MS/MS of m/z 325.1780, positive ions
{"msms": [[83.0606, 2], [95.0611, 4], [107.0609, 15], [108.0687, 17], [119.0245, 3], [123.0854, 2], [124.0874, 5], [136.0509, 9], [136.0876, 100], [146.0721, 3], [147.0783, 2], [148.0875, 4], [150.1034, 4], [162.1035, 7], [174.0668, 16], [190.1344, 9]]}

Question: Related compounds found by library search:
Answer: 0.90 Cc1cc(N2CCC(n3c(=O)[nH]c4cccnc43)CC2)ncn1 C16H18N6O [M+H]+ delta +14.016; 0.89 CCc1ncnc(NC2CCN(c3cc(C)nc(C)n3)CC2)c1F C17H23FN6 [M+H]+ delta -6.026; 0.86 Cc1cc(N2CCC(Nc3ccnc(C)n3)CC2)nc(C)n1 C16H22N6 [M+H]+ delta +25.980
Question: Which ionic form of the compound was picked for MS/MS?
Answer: [M+H]+
Question: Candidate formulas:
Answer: C19H23F3O (+1.9 ppm), C17H20N6O (+2.7 ppm), C11H22F2N6O3 (-4.4 ppm), C22H22F2 (+5.4 ppm); 35 CHNOPSFCl formulas within 10 ppm
Question: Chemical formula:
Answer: C17H20N6O
Question: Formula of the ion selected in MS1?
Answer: C17H21N6O+
Question: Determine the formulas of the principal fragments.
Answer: 174.0668 C9H8N3O+, 136.0876 C7H10N3+, 136.0509 C6H6N3O+, 108.0687 C6H8N2+, 107.0609 C6H7N2+
Question: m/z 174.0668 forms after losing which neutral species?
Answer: C8H13N3
Question: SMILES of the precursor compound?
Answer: Cc1cc(N2CCC(n3c(=O)[nH]c4cccnc43)CC2)nc(C)n1
Question: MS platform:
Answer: Bruker timsTOF Pro 2
Question: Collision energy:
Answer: 60 eV
Question: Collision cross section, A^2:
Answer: 183.7
